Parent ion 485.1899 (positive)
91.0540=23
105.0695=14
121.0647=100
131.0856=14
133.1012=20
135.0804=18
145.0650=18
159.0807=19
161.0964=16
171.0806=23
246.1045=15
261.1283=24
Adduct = [M+H]+
Candidate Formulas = C25H31ClF2O5 (-0.4 ppm), C17H35ClF2N2O7S (+1.0 ppm), C21H29F5N2O3S (+1.5 ppm), C15H30F5N6O2PS (+3.6 ppm); 162 CHNOPSFCl formulas within 5 ppm
Formula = C25H31ClF2O5
Precursor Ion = C25H32ClF2O5+
Class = Lipids and lipid-like molecules > Steroids and steroid derivatives > Pregnane steroids
Smiles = CCC(=O)OC1(C(=O)CCl)C(C)CC2C3CC(F)C4=CC(=O)C=CC4(C)C3(F)C(O)CC21C
Name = Halobetasol propionate
Instrument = Orbitrap ID-X
Collision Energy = 60% (normalized)
